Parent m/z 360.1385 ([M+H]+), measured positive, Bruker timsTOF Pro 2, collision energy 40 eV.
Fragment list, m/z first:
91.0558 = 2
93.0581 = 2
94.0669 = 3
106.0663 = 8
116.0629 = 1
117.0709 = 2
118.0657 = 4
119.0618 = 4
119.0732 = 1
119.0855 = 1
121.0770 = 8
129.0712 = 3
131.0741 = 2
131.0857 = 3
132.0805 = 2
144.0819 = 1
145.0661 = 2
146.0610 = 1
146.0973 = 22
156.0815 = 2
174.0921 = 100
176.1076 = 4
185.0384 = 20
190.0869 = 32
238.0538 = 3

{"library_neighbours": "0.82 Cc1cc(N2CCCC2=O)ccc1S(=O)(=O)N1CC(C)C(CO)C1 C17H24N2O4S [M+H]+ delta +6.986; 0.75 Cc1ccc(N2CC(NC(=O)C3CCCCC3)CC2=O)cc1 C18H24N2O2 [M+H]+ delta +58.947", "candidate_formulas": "C18H21N3O3S (+2.4 ppm), C12H21ClF3N5O2 (-6.6 ppm), C19H22NO4P (+7.2 ppm); 79 CHNOPSFCl formulas within 10 ppm", "formula": "C18H21N3O3S", "smiles": "Cc1cc(N2CCCC2=O)ccc1S(=O)(=O)NCCc1ccccn1"}
